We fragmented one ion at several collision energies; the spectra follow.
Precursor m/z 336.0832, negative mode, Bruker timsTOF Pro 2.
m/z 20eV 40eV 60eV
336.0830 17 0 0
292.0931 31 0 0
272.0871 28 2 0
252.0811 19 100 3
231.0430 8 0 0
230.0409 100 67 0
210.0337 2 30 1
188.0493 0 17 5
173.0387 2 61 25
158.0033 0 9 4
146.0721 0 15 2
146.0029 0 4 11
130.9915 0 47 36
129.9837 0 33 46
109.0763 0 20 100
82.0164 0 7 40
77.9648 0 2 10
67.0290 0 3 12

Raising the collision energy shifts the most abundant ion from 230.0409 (C8H9FN3O2S-) to 109.0763 (C6H9N2-).
- Ionized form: [M-H]-
- Interpreted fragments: 292.0931 C11H16F2N3O2S-, 272.0871 C11H15FN3O2S-, 252.0811 C11H14N3O2S-, 230.0409 C8H9FN3O2S-, 210.0337 C8H8N3O2S-, 173.0387 C6H9N2O2S-, 146.0029 C3H4N3O2S-, 129.9837 C3H2N2O2S-
- MolecularFormula: C12H17F2N3O4S
- Please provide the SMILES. CC(C)n1cnc(S(=O)(=O)N2CCC(F)(F)C(C(=O)O)C2)c1
